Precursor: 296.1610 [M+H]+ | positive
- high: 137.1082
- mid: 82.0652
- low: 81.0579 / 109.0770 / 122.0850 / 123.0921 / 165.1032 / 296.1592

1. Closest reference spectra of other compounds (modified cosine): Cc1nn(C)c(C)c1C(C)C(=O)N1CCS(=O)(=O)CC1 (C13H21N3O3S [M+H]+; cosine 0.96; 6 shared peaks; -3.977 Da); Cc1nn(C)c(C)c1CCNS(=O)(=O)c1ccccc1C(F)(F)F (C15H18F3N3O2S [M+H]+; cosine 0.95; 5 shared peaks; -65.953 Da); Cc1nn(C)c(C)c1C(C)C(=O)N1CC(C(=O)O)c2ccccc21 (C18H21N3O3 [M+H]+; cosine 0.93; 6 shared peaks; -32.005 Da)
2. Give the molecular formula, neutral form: C14H21N3O4
3. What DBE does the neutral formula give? 6
4. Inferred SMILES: c1(C)c(C(C)C(=O)N2CCOC(C(=O)O)C2)c(C)nn1C
5. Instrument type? Bruker timsTOF Pro 2
6. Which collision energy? 40 eV
7. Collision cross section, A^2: 164.4
